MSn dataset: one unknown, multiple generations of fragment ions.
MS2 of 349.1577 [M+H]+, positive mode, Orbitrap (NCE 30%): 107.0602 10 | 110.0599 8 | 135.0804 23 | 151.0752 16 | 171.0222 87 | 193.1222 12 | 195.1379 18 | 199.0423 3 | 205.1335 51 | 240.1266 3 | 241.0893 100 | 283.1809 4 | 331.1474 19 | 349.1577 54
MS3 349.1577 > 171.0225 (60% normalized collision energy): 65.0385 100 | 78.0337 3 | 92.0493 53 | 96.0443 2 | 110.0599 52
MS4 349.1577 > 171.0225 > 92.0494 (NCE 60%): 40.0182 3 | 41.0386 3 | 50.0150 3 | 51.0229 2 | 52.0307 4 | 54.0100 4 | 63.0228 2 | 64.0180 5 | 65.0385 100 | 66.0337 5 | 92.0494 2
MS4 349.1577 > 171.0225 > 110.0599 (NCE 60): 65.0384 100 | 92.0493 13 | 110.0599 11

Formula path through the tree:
C18H25N2O3S+ -(C12H18O)-> C6H7N2O2S+ -(HNO2S)-> C6H6N+
Q: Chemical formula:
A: C18H24N2O3S
Q: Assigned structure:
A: CCCOc1ccc(S(=O)(=O)NCc2ccccn2)cc1C(C)C
Q: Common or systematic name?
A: 3-isopropyl-4-propoxy-N-(2-pyridinylmethyl)benzenesulfonamide
